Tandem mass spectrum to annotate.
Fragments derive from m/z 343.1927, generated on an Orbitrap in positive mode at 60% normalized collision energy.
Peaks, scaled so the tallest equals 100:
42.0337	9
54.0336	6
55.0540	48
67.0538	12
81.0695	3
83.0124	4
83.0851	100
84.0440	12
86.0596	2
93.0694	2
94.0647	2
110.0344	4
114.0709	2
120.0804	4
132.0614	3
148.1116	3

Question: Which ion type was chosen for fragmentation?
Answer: [M+H]+
Question: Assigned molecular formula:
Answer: C16H24F2N4O2
Question: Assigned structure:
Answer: Cc1c(C(=O)N2CCC(F)(F)C(CO)C2)nnn1CC1CCCC1
